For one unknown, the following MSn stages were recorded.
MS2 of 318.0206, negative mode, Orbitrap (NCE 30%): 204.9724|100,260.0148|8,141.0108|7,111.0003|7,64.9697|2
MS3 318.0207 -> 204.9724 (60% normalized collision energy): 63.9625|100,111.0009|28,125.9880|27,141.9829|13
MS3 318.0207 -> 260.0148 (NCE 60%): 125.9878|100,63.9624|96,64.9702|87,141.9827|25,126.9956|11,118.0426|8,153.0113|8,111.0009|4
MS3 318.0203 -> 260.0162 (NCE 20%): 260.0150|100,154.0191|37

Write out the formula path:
C12H13ClNO5S- -(C5H7NO2)-> C7H6ClO3S-
C12H13ClNO5S- -(C2H2O2)-> C10H11ClNO3S-
C12H13ClNO5S- -(C2H2O2)-> C10H11ClNO3S-
Adduct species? [M-H]-
From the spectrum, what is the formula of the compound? C12H14ClNO5S
Title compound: 2-[N-(prop-2-en-1-yl)-3-chloro-4-methoxybenzenesulfonamido]acetic acid
Structure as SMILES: C=CCN(CC(=O)O)S(=O)(=O)c1ccc(OC)c(Cl)c1
